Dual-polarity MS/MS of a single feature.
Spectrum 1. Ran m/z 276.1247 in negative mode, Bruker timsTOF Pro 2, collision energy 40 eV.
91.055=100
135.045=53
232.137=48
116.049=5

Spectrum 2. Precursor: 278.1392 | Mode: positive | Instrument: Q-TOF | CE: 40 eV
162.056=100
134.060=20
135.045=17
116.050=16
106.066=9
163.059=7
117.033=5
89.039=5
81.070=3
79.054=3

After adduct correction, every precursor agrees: 277.1320 from 276.1247 as [M-H]-; 277.1319 from 278.1392 as [M+H]+.
Determine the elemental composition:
C15H19NO4
What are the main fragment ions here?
from the [M-H]- precursor, 232.137 C14H18NO2-, 135.045 C8H7O2-, 116.049 C8H6N-, 91.055 C7H7-
Tentative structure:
CC1(NC(=O)Cc2cccc(C(=O)O)c2)CCOCC1
